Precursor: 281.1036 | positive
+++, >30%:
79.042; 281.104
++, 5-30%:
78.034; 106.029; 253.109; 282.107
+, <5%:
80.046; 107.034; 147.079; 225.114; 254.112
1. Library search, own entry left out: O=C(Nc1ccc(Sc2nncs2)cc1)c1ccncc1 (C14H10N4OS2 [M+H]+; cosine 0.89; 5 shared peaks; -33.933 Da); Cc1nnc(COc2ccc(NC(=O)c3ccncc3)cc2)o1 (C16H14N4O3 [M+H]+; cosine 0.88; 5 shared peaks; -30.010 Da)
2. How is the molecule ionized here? [M+H]+
3. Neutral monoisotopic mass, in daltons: 280.0960
4. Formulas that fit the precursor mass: C15H12N4O2 (+1.1 ppm), C7H13F5N4O2 (+1.6 ppm), C10H12F4N4O (+5.7 ppm), C12H18F2O3S (+6.6 ppm), C10H18FN2O4P (-8.9 ppm); 30 CHNOPSFCl formulas within 10 ppm
5. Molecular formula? C15H12N4O2
6. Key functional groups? ester; benzene ring; pyridine
7. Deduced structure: Cn1cnc(-c2cccc(OC(=O)c3ccncc3)c2)n1
8. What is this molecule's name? 3-(1-methyl-1H-1,2,4-triazol-3-yl)phenyl pyridine-4-carboxylate
9. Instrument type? Bruker timsTOF Pro 2
10. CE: 20/40/60 eV combined
11. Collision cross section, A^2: 175.4
